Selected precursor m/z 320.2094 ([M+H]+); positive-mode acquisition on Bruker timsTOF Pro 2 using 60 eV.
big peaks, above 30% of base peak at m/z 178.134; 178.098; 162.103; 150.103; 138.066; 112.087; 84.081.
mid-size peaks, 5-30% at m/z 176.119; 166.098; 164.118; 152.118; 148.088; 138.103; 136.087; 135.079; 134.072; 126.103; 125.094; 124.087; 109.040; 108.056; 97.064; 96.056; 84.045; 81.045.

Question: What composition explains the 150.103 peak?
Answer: C8H12N3+
Question: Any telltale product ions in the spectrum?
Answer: 84.081 = tetrahydropyridinium (piperidine type)
Question: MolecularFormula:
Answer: C16H25N5O2
Question: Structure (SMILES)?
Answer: CC(=O)N1CC(C(=O)N2CCCCC2c2n[nH]c(C(C)C)n2)C1
